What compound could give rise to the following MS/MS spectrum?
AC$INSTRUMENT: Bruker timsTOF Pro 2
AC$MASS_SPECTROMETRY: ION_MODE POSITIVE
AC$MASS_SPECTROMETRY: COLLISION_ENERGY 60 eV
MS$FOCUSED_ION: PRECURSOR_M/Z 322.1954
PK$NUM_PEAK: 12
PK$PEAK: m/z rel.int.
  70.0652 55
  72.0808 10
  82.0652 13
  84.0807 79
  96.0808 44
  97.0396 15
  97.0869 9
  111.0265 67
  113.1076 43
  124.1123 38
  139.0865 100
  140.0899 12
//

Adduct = [M+H]+
Neutral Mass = 321.1875
Precursor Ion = C17H28N3OS+
Fragments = 139.0865 C7H11N2O+; 111.0265 C6H7S+; 84.0807 C5H10N+
Diagnostic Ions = 70.0652 = pyrrolinium (proline/pyrrolidine immonium)
Formula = C17H27N3OS
Rdbe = 6
Groups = tertiary amine, urea, pyrrolidine, thiophene
Smiles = Cc1ccc(CC(C)NC(=O)N2CCC(N3CCCC3)C2)s1
